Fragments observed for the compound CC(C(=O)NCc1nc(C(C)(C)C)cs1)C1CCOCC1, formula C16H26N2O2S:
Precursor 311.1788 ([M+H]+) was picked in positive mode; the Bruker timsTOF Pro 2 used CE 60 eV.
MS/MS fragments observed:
77.039 | 11 (C6H5+)
79.055 | 12 (C6H7+)
81.070 | 3 (C6H9+)
83.050 | 100 (C5H7O+)
91.055 | 6 (C7H7+)
93.071 | 14 (C7H9+)
94.065 | 2 (C6H8N+)
95.086 | 14 (C7H11+)
97.065 | 44 (C6H9O+)
99.027 | 41
108.081 | 6 (C7H10N+)
113.043 | 32
121.089 | 3 (C8H11N+)
127.058 | 5
139.046 | 12 (C7H9NS+)
154.069 | 30 (C8H12NS+)
